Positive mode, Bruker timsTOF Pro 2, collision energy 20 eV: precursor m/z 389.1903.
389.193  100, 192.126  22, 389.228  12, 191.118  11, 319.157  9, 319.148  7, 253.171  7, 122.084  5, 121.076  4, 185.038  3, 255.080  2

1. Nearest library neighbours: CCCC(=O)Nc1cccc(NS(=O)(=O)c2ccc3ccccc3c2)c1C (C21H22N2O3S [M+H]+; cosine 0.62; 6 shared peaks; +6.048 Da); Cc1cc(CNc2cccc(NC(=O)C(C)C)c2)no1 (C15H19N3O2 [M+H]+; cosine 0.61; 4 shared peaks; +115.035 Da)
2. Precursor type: [M+H]+
3. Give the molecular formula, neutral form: C21H28N2O3S
4. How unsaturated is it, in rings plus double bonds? 9
5. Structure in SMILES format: CCCC(=O)Nc1cccc(NS(=O)(=O)c2ccc(CC(C)C)cc2)c1C
